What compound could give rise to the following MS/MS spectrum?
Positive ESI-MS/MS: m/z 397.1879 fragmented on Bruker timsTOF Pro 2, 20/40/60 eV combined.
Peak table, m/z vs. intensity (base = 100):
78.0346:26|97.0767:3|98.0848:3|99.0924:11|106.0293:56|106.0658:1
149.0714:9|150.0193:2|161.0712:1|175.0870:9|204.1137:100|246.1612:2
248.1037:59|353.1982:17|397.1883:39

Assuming [M+H]+, subtracting the adduct gives 397.1879 - 1.0073 = 396.1806 Da for the neutral.
Candidates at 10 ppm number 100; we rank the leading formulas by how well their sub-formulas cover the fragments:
C14H24N10O2S +0.5 ppm, 100%
C18H25FN4O5 -0.7 ppm, 100%
C21H24N4O4 +2.2 ppm, 100%
Candidate C21H24N4O4 preferred (+2.2 ppm, RDBE 12); candidates such as C14H24N10O2S achieve the same coverage only with more heteroatom kinds.
Interpreting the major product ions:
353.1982 C20H25N4O2+, loss of carbon dioxide (CO2)
248.1037 C12H14N3O3+, loss of C9H11NO
204.1137 C11H14N3O+, loss of C10H11NO3
175.0870 C10H11N2O+, loss of C11H14N2O3
149.0714 C8H9N2O+, loss of C13H16N2O3
106.0293 C6H4NO+, loss of C15H21N3O3
99.0924 C5H11N2+, loss of C16H14N2O4
78.0346 C5H4N+, loss of C16H21N3O4
Give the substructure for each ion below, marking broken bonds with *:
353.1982 *c1ccc(C(=O)N2CCN(CC(=O)Nc3ccccc3CC)CC2)cn1
248.1037 *CN1CCN(C(=O)c2ccc(C(=O)O)nc2)CC1
204.1137 *CN1CCN(C(=O)c2ccc(*)nc2)CC1
175.0870 *N(*)CC(=O)Nc1ccccc1CC
Result: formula C21H24N4O4, SMILES CCc1ccccc1NC(=O)CN1CCN(C(=O)c2ccc(C(=O)O)nc2)CC1
